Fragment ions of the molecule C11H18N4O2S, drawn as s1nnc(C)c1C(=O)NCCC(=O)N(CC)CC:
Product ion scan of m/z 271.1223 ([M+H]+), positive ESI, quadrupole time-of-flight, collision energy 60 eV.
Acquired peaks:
70.9954:557 72.0441:610[C3H6NO+] 74.0975:254[C4H12N+] 82.0296:36[C4H4NO+] 85.0107:27 98.9905:999 100.0209:23 100.0754:233[C5H10NO+] 100.1118:57[C6H14N+] 101.0169:20[C3H5N2S+] 128.0174:32 128.1051:58[C7H14NO+]
